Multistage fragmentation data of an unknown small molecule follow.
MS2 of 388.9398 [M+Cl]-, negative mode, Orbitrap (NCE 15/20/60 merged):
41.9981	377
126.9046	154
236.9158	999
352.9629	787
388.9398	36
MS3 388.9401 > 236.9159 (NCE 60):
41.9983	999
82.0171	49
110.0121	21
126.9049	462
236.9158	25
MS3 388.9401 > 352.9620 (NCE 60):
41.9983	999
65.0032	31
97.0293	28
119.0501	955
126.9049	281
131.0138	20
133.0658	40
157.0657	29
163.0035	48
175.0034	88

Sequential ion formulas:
C9H11ClIN2O5- -(C5H9ClO3)-> C4H2IN2O2-
C9H11ClIN2O5- -(ClH)-> C9H10IN2O5-
Q: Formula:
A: C9H11IN2O5
Q: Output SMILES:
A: c1c(I)c(=O)[nH]c(=O)n1C1CC(O)C(CO)O1
Q: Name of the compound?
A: idoxuridine
